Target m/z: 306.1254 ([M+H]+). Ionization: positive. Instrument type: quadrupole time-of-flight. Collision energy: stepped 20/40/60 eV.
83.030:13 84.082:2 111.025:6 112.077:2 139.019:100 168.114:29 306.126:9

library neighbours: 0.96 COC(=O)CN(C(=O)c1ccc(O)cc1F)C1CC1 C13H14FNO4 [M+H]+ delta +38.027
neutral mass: 305.1176
formula: C15H16FN3O3
fragments: 139.019 C7H4FO2+; 111.025 C6H4FO+; 83.030 C5H4F+
smiles: Cc1noc(C2CCN(C(=O)c3ccc(O)cc3F)CC2)n1
